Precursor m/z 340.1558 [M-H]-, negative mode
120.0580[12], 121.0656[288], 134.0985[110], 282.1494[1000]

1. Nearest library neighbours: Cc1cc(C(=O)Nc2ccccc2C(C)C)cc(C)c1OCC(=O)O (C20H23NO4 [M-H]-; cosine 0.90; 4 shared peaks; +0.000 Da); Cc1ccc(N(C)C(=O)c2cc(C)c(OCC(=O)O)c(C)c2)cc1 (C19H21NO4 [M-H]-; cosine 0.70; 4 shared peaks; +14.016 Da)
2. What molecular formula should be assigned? C20H23NO4
3. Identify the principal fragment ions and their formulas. 282.1494 C18H20NO2-, 134.0985 C9H12N-, 121.0656 C8H9O-
4. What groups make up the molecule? carboxylic acid, amide, benzene ring
5. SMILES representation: CCc1cccc(C)c1NC(=O)c1cc(C)c(OCC(=O)O)c(C)c1
6. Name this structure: 2-{4-[(2-ethyl-6-methylphenyl)carbamoyl]-2,6-dimethylphenoxy}acetic acid
7. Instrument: Bruker timsTOF Pro 2
8. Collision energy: stepped 20/40/60 eV
9. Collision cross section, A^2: 204.0
